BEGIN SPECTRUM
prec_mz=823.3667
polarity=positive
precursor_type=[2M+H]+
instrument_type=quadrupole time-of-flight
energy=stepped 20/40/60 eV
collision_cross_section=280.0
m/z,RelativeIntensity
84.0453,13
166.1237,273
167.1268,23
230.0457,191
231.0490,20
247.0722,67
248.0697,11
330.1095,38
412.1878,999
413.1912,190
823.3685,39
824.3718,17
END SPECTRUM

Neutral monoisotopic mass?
411.1794
Elemental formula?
C22H25N3O5
Parent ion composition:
C44H51N6O10+
Structure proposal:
O=C(NC1CC(=O)N(C2CCCCC2)C1)c1ncoc1-c1ccc2c(c1)OCCO2
